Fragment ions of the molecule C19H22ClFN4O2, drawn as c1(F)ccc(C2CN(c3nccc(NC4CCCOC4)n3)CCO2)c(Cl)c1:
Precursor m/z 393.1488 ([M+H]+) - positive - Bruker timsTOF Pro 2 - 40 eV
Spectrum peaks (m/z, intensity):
dominant: 137.0825	221.1403	393.1493. intermediate: 291.0817	309.0929	322.1126	349.1240	375.1399. minor: 149.0824	219.1250	265.0661	313.1474.
